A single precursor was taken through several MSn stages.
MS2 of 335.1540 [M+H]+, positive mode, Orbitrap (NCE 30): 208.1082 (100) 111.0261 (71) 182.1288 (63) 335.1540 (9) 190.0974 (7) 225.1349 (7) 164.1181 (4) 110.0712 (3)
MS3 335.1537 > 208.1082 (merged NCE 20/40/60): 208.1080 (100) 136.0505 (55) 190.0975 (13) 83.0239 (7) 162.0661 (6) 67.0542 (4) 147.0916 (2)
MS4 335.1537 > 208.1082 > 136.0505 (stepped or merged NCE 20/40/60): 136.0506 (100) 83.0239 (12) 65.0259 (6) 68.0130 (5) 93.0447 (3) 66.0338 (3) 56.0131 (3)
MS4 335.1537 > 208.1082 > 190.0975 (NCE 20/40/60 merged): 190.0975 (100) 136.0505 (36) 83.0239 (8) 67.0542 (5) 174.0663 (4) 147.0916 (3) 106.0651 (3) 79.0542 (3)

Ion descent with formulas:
C16H23N4O2S+ -(C6H9NS)-> C10H14N3O2+ -(C4H8O)-> C6H6N3O+
C16H23N4O2S+ -(C6H9NS)-> C10H14N3O2+ -(H2O)-> C10H12N3O+
{"formula": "C16H22N4O2S", "smiles": "CC(NC(=O)Nc1cc(C2CCCOC2)nn1C)c1cccs1"}
